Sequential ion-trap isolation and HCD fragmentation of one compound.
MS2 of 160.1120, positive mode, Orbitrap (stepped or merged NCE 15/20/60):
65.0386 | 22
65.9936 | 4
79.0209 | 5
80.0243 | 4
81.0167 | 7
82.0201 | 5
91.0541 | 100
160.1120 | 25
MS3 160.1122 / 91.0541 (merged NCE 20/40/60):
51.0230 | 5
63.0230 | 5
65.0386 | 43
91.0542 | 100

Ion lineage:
C11H14N+, minus C4H7N gives C7H7+
adduct: [M+H]+
formula: C11H13N
class: Benzene and substituted derivatives / Phenylmethylamines
smiles: C#CCN(C)Cc1ccccc1
name: pargyline
